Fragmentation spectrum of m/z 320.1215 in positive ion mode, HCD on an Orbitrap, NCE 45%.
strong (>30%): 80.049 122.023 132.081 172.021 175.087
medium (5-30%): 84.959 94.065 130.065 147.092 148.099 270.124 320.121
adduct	[M+H]+
formula	C16H15F2N3O2
smiles	O=C(c1ccc(OC(F)F)nc1)N1CCCC1c1ccncc1
